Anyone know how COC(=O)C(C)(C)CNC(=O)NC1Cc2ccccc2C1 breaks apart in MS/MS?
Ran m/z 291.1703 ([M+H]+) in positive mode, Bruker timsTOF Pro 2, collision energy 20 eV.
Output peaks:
+ below 5%: 134.097 [C9H12N+], 231.150 [C14H19N2O+], 291.171 [C16H23N2O3+]
++ 5-30%: 72.081 [C4H10N+], 100.076 [C5H10NO+], 117.070 [C9H9+], 259.145 [C15H19N2O2+]
+++ above 30% of base peak: 132.103 [C6H14NO2+]
